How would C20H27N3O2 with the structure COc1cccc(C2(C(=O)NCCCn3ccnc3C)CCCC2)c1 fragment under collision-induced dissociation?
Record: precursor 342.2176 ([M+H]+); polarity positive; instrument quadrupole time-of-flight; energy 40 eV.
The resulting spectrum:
121.0654 0.221; 175.1125 1.000; 260.1651 0.264
CCS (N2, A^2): 178.6
